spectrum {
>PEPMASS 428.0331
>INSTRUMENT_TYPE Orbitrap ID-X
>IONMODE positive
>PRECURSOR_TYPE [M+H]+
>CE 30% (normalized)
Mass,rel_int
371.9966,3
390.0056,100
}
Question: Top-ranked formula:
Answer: C16H13BrF3N5O
Question: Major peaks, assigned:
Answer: 371.9966 C14H10BrF3N3O+
Question: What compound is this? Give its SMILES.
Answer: N#CCNC(=O)c1nn2c(c1Br)NC(c1ccccc1)CC2C(F)(F)F
